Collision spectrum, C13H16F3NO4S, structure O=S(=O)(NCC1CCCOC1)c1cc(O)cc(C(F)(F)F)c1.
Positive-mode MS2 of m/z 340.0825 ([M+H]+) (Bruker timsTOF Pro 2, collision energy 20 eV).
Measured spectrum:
79.0550 (114), 81.0707 (413, C6H9+), 82.0655 (61, C5H8N+), 99.0817 (838, C6H11O+), 113.0850 (87, C6H11NO+), 114.0921 (92, C6H12NO+), 115.0989 (206, C6H13NO+), 224.9820 (319), 236.1096 (62), 242.0114 (275, C7H7F3NO3S+), 254.0110 (999, C8H7F3NO3S+), 320.0764 (337, C13H16F2NO4S+), 322.0752 (149, C13H15F3NO3S+), 340.0835 (850, C13H17F3NO4S+)
